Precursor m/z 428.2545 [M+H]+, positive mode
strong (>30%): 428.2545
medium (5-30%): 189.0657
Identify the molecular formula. C24H33N3O4. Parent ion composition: C24H34N3O4+. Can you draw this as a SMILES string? CC1Oc2ccccc2OC1C(=O)N1CCC(OCC#CCN2CCN(C)CC2)CC1. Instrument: Orbitrap ID-X. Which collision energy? NCE 20.
